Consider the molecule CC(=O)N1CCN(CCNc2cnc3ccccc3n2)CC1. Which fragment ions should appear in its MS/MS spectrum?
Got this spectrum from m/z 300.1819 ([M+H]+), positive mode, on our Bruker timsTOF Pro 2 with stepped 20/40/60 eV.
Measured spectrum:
- +++ >30%: 172.0872
- ++ 5-30%: 113.1078,129.0452,145.0766,155.1185,300.1824
- + <5%: 102.0343,112.0761,174.1032,214.0976
Ion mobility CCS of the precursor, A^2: 169.2
